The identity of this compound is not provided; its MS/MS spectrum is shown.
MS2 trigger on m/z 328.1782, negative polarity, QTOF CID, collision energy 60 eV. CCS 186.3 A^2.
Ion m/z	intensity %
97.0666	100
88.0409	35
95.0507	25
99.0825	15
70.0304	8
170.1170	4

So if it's [M-H]-, the molecule itself is 328.1782 + 1.0073 = 329.1855 Da.
formula_candidates=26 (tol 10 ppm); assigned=C17H23N5O2; error=+0.9 ppm; rdbe=9
Consistent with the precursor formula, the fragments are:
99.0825 C6H11O-, loss of C11H11N5O
97.0666 C6H9O-, loss of C11H13N5O
95.0507 C6H7O-, loss of C11H15N5O
88.0409 C3H6NO2-, loss of C14H16N4
70.0304 C3H4NO-, loss of C14H18N4O
These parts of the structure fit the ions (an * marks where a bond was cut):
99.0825 *OC1CCCCC1
97.0666 *OC1CCCCC1
88.0409 *NC(=O)C(C)O*
70.0304 *NC(=O)C(*)C
Assigned: 2-(cyclohexyloxy)-N-{[4-(1H-1,2,3,4-tetrazol-5-yl)phenyl]methyl}propanamide / C17H23N5O2 / c1cc(-c2nnn[nH]2)ccc1CNC(=O)C(C)OC1CCCCC1
